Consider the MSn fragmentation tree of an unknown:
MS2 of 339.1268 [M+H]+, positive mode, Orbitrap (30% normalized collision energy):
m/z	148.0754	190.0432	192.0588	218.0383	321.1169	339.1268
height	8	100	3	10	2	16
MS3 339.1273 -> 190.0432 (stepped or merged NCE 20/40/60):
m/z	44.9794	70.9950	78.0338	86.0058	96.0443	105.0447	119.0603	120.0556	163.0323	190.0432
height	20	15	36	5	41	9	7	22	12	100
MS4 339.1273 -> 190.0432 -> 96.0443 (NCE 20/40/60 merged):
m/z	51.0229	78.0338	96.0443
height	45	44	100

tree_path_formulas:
C18H19N4OS+ -(C9H11NO)-> C9H8N3S+
FORMULA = C18H18N4OS
SMILES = CCc1ccccc1NC(=O)Cc1csc(Nc2ccccn2)n1
